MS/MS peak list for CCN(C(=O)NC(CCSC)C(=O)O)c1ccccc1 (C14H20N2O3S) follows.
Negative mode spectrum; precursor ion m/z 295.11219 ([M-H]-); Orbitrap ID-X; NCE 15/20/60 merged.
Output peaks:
ms2 <- data.frame(peak_mz = c(41.99795, 46.99547, 118.06529, 120.08089, 126.01864, 131.01619, 174.02157, 295.11026),
  i = c(8.0, 35.8, 2.2, 2.1, 6.8, 5.0, 100.0, 2.6),
  assignment = c("CNO-", "CH3S-", "C8H8N-", "C8H10N-", "C5H4NO3-", "C5H7O2S-", "C6H8NO3S-", "C14H19N2O3S-"))
